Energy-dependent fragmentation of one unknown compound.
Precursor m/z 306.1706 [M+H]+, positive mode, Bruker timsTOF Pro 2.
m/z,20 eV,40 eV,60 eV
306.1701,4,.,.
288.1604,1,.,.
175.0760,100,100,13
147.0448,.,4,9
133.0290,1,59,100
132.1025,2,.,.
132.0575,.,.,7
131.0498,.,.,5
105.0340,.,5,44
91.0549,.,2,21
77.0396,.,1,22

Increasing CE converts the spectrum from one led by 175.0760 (C11H11O2+) to one led by 133.0290 (C8H5O2+).
{"fragments": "175.0760 C11H11O2+, 133.0290 C8H5O2+, 105.0340 C7H5O+, 91.0549 C7H7+, 77.0396 C6H5+", "formula": "C17H23NO4", "smiles": "CC(C)N(CCC(=O)O)C(=O)c1cccc2c1OC(C)(C)C2"}
